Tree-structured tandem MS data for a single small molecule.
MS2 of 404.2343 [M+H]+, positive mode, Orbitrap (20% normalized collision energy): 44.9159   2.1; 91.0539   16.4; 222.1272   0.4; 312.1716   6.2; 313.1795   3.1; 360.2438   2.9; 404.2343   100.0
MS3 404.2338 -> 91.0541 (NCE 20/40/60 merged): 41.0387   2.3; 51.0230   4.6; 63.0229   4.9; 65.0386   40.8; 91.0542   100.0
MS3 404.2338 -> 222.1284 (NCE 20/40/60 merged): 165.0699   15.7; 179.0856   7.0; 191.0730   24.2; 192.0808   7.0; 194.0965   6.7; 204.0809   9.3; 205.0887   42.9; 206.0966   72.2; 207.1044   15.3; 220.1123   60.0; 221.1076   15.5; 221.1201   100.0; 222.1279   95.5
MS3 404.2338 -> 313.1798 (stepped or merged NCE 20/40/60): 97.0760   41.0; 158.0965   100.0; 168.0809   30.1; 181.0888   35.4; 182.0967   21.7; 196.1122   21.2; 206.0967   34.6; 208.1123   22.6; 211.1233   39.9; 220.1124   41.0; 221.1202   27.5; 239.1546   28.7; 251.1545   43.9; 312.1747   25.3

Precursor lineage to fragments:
C25H30N3O2+ -(C18H23N3O2)-> C7H7+
C25H30N3O2+ -(C9H14N2O2)-> C16H16N+
C25H30N3O2+ -(C7H7)-> C18H23N3O2+
Which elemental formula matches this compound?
C25H29N3O2
Which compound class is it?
Organoheterocyclic compounds > Quinolines and derivatives > Indoloquinolines
Name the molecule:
metergoline
Assigned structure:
CN1CC(CNC(=O)OCc2ccccc2)CC2c3cccc4c3c(cn4C)CC21
